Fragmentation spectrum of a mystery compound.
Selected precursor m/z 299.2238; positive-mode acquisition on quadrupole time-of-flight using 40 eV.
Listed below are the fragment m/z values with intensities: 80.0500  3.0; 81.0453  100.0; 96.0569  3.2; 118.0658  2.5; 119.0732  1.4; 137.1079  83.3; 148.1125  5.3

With [M+H]+ as the ion type, we get M = 299.2238 - 1.0073 = 298.2165.
Against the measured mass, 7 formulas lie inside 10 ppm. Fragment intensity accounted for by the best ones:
C15H27FN4O -1.2 ppm, 99%
C18H26N4 +2.6 ppm, 100%
C17H31ClN2 -3.5 ppm, 94%
C8H24F2N10 +3.9 ppm, 3%
C15H30N4S -8.7 ppm, 99%
Candidate C18H26N4 preferred (+2.6 ppm, RDBE 8); candidates such as C15H30N4S achieve the same coverage only with more heteroatom kinds.
MS2 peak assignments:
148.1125 C10H14N+, loss of C8H13N3
137.1079 C8H13N2+, loss of C10H14N2
96.0569 C4H6N3+, loss of C14H21N
81.0453 C4H5N2+, loss of C14H22N2
Annotated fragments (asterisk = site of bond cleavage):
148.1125 *CC(C)CC(*)c1cccnc1
137.1079 *Cc1cnn(CC(C)C)c1
The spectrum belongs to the C18H26N4 compound c1cncc(C2CC(C)CN2Cc2cnn(CC(C)C)c2)c1.
